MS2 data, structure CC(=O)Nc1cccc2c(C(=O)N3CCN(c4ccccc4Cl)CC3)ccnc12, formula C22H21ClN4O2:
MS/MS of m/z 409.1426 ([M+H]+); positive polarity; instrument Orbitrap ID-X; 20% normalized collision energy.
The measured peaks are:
- intense [>30%]: 409.143 [C22H22ClN4O2+], 367.131 [C20H20ClN4O+]
- moderate [5-30%]: 391.132 [C22H20ClN4O+], 169.076 [C11H9N2+]
